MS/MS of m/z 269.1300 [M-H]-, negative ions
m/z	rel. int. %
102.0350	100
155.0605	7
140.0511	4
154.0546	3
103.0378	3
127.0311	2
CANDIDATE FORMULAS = C16H18N2O2 (+1.7 ppm), C13H22ClF3 (+3.9 ppm), C10H23ClN2O4 (+9.8 ppm); 20 CHNOPSFCl formulas within 10 ppm
FORMULA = C16H18N2O2
RDBE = 9
SMILES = N#Cc1cccc(C2(NC(=O)C(O)C3CCC3)CC2)c1
INSTRUMENT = Bruker timsTOF Pro 2
COLLISION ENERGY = 60 eV
CCS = 166.3
